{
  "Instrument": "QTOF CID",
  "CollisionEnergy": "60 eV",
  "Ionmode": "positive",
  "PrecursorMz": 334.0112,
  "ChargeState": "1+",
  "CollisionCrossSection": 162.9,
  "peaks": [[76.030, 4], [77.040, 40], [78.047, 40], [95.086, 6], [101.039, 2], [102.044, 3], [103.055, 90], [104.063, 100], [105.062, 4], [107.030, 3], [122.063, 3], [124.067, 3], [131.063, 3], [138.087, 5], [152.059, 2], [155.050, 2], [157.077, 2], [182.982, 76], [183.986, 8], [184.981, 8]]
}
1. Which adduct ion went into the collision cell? [M+H]+
2. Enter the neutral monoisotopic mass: 333.0034
3. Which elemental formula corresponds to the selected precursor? C12H17BrNO3S+
4. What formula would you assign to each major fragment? 182.982 C8H8Br+; 104.063 C8H8+; 103.055 C8H7+
5. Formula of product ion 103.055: C8H7+
6. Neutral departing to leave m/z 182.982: C4H9NO3S
7. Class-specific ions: 77.040 = phenyl
8. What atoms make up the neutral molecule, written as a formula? C12H16BrNO3S
9. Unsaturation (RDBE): 5
10. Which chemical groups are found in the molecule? amide; sulfone; benzene ring; aryl bromide
11. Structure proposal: Cc1cccc(CNC(=O)C(C)S(C)(=O)=O)c1Br
12. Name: N-[(2-bromo-3-methylphenyl)methyl]-2-methanesulfonylpropanamide
